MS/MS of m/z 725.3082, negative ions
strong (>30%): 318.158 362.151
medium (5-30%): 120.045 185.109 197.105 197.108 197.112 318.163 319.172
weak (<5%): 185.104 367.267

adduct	[2M-H]-
formula	C21H21N3O3
fragments	362.151 C21H20N3O3-, 318.163 C20H20N3O-, 197.108 C13H13N2-, 185.109 C12H13N2-, 120.045 C7H6NO-
rdbe	13
smiles	O=C(O)c1ccc(C(=O)N2CCC(Cc3nc4ccccc4[nH]3)CC2)cc1
instrument	Bruker timsTOF Pro 2
collision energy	60 eV
ccs	261.4
